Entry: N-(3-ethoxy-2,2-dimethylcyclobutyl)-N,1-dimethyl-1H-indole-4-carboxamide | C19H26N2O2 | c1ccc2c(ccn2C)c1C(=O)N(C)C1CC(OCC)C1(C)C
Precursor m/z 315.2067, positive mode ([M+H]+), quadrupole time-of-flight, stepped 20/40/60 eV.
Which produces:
**TALL (>30%)** 158.061 [C10H8NO+]
**MEDIUM (5-30%)** 130.066 [C9H8N+]	315.207 [C19H27N2O2+]	81.071 [C6H9+]	103.055
**SHORT (<5%)** 79.056 [C6H7+]	77.040 [C6H5+]	189.103 [C11H13N2O+]
